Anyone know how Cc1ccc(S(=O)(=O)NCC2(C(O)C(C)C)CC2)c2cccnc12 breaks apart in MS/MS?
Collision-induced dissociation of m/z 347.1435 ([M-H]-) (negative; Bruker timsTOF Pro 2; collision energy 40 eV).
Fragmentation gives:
strong (>30%): 142.0665 [C10H8N-] 157.0771 221.0391 [C10H9N2O2S-]
medium (5-30%): 111.0824 [C7H11O-] 206.0281 [C10H8NO2S-] 211.1241 345.1282 347.1445 [C18H23N2O3S-]
Ion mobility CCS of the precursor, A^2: 180.8
